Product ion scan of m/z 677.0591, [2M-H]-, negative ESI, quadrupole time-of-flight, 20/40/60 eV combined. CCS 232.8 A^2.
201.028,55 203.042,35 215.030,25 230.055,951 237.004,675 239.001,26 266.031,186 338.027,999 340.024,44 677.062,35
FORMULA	C13H8ClF2N5O2
SMILES	O=C(O)Cn1cc(C=C(Cl)c2nc3cc(F)c(F)cc3[nH]2)nn1
